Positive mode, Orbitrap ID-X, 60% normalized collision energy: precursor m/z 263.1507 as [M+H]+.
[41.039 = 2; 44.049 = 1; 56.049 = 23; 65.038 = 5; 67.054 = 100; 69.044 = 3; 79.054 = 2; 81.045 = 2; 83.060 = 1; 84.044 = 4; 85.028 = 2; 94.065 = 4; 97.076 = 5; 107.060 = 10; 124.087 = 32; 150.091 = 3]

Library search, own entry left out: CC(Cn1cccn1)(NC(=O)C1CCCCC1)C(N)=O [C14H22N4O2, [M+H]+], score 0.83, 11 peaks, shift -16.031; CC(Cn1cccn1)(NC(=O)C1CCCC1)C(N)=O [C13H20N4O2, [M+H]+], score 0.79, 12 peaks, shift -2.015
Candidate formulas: C13H18N4O2 (+1.7 ppm), C10H19FN4O3 (-2.7 ppm), C13H26OS2 (+3.5 ppm), C11H23N2O3P (-4.6 ppm), C8H19ClN8 (+5.0 ppm)
Suggest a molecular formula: C13H18N4O2
Structural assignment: CC(Cn1cccn1)(NC(=O)C1CC=CC1)C(N)=O
Compound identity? 2-[(cyclopent-3-en-1-yl)formamido]-2-methyl-3-(1H-pyrazol-1-yl)propanamide
